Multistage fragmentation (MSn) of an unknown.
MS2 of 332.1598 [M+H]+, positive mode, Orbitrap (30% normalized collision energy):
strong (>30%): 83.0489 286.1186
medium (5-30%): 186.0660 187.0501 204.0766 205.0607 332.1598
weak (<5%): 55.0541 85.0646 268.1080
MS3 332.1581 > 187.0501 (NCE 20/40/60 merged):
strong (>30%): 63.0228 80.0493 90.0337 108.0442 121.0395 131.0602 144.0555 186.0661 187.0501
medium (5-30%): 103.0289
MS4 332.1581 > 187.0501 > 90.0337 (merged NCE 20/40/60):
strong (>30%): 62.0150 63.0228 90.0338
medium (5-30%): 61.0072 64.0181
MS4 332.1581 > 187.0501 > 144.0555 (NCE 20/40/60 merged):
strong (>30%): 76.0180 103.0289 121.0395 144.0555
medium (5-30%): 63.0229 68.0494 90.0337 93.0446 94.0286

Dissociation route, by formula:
C17H22N3O4+ -(C7H15NO2)-> C10H7N2O2+ -(C4H3NO2)-> C6H4N+
1. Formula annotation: C17H21N3O4
2. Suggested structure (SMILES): CCOC1COCCC1NC(=O)c1cccn2c(=O)cc(C)nc12
